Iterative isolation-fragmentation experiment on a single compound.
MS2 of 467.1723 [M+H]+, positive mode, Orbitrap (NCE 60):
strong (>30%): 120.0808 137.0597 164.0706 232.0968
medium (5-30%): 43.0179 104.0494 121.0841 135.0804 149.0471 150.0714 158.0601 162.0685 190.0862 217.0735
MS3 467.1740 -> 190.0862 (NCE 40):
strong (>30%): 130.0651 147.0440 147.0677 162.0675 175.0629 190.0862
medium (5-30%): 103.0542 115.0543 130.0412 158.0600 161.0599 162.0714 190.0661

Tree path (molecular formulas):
C24H24FN4O5+ -(C13H12FN3O3)-> C11H12NO2+
What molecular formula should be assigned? C24H23FN4O5. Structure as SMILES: COc1cccc(-c2nc(COC(=O)c3nnn(-c4ccc(C)c(F)c4)c3C)c(C)o2)c1OC.
